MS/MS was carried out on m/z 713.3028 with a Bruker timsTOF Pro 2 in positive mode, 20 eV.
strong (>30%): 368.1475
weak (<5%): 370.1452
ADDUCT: [2M+Na]+
FORMULA: C19H23NO5
